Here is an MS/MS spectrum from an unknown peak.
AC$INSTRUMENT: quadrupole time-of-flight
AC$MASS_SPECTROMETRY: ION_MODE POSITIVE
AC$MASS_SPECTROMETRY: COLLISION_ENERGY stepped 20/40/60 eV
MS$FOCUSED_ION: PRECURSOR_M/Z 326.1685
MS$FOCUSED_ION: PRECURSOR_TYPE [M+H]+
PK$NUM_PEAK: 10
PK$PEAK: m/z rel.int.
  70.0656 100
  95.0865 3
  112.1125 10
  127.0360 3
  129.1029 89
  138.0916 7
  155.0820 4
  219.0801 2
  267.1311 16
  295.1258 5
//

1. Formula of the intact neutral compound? C16H21F2N3O2
2. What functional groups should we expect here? amide, urea, benzene ring, pyrrolidine, aryl fluoride
3. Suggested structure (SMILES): CNC(=O)C1CCCN1C(=O)NCC(C)c1ccc(F)c(F)c1
